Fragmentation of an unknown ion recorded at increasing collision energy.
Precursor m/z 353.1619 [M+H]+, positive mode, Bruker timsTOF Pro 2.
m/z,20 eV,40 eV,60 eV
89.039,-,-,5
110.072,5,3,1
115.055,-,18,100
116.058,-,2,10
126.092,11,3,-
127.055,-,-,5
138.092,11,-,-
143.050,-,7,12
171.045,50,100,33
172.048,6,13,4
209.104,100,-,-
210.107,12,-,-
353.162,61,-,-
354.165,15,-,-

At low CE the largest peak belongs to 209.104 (C9H13N4O2+); by high CE, 115.055 (C9H7+) is largest.
Question: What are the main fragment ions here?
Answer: 209.104 C9H13N4O2+; 171.045 C11H7O2+; 143.050 C10H7O+; 138.092 C8H12NO+; 115.055 C9H7+
Question: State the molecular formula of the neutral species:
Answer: C19H20N4O3
Question: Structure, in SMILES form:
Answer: C(=O)(c1occc1-c1ccccc1)N1CC(OC)C(c2cn(C)nn2)C1
Question: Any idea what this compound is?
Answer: 4-[(3S,4S)-4-methoxy-1-(3-phenylfuran-2-carbonyl)pyrrolidin-3-yl]-1-methyl-1H-1,2,3-triazole
